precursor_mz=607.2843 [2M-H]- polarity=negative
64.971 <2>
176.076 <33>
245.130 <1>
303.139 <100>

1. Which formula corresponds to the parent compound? C13H24N2O4S
2. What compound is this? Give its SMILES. CN(C1CCCCC1)S(=O)(=O)N(CC(=O)O)CC1CC1
3. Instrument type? Bruker timsTOF Pro 2
4. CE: stepped 20/40/60 eV
5. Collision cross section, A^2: 238.6
